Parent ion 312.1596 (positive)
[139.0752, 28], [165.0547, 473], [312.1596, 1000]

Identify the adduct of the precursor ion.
[M+H]+
Suggest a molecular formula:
C19H21NO3
Formula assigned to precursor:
C19H22NO3+
What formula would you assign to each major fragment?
165.0547 C9H9O3+
Give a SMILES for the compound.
COc1ccc(C(=O)Nc2cccc3c2CCCC3)c(OC)c1
MS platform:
Orbitrap ID-X
CE:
20% (normalized)
